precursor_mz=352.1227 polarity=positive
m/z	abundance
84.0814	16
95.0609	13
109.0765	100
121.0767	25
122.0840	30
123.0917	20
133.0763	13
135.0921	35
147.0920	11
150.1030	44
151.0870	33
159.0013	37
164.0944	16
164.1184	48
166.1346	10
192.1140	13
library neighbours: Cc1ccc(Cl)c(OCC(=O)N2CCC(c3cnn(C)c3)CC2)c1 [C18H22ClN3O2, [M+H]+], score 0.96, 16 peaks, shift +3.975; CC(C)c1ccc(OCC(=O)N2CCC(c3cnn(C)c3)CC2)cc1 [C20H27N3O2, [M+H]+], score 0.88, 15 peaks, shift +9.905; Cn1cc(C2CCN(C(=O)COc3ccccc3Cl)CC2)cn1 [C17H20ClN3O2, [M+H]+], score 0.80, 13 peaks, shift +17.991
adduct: [M+H]+
formula: C17H19ClFN3O2
fragments: 164.1184 C9H14N3+; 159.0013 C7H5ClFO+; 150.1030 C8H12N3+; 135.0921 C8H11N2+; 109.0765 C6H9N2+
groups: amide; benzene ring; piperidine; pyrazole; aryl fluoride; aryl chloride
smiles: c1(Cl)cc(OCC(=O)N2CCC(c3cnn(C)c3)CC2)ccc1F
instrument: Bruker timsTOF Pro 2
collision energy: 40 eV
ccs: 174.4
